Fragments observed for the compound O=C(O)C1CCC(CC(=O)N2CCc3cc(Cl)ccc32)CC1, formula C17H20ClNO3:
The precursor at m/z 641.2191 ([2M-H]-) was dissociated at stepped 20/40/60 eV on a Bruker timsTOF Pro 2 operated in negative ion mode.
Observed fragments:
W (<5%): m/z 123.0821 [C8H11O-]
M (5-30%): m/z 152.0275 [C8H7ClN-]; 167.0717 [C9H11O3-]
S (>30%): m/z 320.1068 [C17H19ClNO3-]
